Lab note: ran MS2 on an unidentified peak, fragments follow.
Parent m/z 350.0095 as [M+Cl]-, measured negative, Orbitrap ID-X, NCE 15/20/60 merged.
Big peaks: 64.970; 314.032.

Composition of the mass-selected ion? C13H14ClFNO3S2-
Write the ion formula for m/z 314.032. C13H13FNO3S2-
Neutral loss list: ClH (hydrogen chloride) to 314.032
Neutral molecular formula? C13H14FNO3S2
Structure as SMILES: CCOc1ccc(S(=O)(=O)NCc2ccsc2)cc1F
